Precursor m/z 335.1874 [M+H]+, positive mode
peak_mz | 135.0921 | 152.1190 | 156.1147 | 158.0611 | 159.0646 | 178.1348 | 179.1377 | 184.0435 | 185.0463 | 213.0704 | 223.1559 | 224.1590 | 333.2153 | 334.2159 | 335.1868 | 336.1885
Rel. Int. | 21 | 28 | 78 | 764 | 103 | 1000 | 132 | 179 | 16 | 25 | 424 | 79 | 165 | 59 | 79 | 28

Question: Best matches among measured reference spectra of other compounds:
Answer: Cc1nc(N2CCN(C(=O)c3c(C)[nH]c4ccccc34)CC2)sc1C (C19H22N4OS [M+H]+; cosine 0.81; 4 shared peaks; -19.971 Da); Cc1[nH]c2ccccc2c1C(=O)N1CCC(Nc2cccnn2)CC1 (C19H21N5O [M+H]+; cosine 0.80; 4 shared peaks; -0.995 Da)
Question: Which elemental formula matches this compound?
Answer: C20H22N4O
Question: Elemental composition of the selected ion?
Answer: C20H23N4O+
Question: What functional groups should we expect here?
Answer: amide, benzene ring, pyridine, indole, piperazine
Question: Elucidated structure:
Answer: Cc1ccnc(N2CCN(C(=O)c3c(C)[nH]c4ccccc34)CC2)c1
Question: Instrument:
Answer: Bruker timsTOF Pro 2
Question: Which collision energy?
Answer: 20 eV
Question: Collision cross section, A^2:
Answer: 179.2
